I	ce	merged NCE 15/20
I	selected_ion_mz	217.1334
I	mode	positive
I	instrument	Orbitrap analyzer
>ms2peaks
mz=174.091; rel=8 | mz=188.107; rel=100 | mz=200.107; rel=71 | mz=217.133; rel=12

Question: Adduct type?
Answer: [M+H]+
Question: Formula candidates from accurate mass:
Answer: C13H16N2O (-0.6 ppm)
Question: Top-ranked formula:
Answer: C13H16N2O
Question: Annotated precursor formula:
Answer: C13H17N2O+
Question: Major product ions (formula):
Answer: 200.107 C13H14NO+; 188.107 C12H14NO+; 174.091 C11H12NO+
Question: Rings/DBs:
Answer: 7
Question: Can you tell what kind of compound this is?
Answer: Alkaloids and derivatives / Harmala alkaloids
Question: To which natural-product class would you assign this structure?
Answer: Alkaloids; Tryptophan alkaloids
Question: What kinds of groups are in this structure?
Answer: methoxy, secondary amine, benzene ring, indole
Question: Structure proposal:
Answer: COc1ccc2c3c([nH]c2c1)C(C)NCC3
Question: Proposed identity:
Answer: Tetrahydroharmine
